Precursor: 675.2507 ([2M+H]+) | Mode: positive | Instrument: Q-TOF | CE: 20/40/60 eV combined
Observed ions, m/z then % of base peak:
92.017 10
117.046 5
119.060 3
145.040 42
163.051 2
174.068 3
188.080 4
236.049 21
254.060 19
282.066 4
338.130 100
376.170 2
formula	C14H19N5O3S
rdbe	8
smiles	CC(C)(C)S(=O)(=O)CCNC(=O)c1cccc(-n2cnnn2)c1
name	N-[2-(2-methylpropane-2-sulfonyl)ethyl]-3-(1H-1,2,3,4-tetrazol-1-yl)benzamide
